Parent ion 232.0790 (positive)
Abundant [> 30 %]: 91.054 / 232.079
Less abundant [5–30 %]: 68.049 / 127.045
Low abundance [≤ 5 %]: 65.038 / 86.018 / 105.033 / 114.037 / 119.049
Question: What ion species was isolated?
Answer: [M]+
Question: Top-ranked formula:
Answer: C13H14NOS+
Question: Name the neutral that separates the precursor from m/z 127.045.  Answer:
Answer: C7H5O
Question: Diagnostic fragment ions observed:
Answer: 105.033 = benzoyl
Question: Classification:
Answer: Organic oxygen compounds > Organooxygen compounds > Carbonyl compounds
Question: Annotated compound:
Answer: Alagebrium
Question: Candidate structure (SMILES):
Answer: Cc1sc[n+](CC(=O)c2ccccc2)c1C
Question: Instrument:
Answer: Orbitrap ID-X
Question: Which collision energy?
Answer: NCE 20/45/60 merged
